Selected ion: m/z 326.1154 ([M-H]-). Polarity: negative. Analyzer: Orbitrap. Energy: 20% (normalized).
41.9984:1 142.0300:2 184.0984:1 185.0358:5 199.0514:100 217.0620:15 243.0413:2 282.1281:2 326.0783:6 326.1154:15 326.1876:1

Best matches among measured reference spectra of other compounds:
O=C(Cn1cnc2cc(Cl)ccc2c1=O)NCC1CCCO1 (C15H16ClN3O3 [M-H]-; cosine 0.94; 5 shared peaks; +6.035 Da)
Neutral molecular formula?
C17H17N3O4
Fragment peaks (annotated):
199.0514 C11H7N2O2-, 185.0358 C10H5N2O2-
Functional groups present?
amide, benzene ring, furan, pyrimidine
Give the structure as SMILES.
O=C(Cn1cnc2c(oc3ccccc32)c1=O)NC1CCOCC1
